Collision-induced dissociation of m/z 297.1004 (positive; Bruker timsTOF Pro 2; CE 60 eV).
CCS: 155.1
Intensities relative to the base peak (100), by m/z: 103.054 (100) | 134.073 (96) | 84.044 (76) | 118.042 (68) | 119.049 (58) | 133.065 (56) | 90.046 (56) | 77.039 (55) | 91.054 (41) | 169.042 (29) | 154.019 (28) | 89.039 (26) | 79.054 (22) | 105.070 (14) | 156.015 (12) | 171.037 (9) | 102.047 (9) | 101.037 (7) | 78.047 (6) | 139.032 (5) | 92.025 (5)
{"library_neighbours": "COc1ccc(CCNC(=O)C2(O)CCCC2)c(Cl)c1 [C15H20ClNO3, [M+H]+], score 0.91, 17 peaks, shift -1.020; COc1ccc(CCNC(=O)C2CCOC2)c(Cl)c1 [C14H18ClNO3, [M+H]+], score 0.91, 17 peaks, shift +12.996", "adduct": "[M+H]+", "formula": "C14H17ClN2O3", "fragments": "119.049 C8H7O+; 103.054 C8H7+; 84.044 C4H6NO+", "diagnostic_ions": "91.054 = benzyl/tropylium, 77.039 = phenyl", "smiles": "C1(=O)CCC(C(=O)NCCc2ccc(OC)cc2Cl)N1", "name": "N-[2-(2-chloro-4-methoxyphenyl)ethyl]-5-oxopyrrolidine-2-carboxamide"}
